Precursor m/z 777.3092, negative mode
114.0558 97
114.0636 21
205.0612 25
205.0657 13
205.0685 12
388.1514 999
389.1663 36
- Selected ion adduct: [2M-H]-
- Neutral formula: C19H23N3O6
- Which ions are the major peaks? 388.1514 C19H22N3O6-, 114.0558 C5H8NO2-
- Give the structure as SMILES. COc1cc2ncn(CCCC(=O)N3CCCC3C(=O)O)c(=O)c2cc1OC
- Record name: (2R)-1-[4-(6,7-dimethoxy-4-oxo-3,4-dihydroquinazolin-3-yl)butanoyl]pyrrolidine-2-carboxylic acid
- Which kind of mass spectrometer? Bruker timsTOF Pro 2
- Which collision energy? 40 eV
- CCS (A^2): 259.0
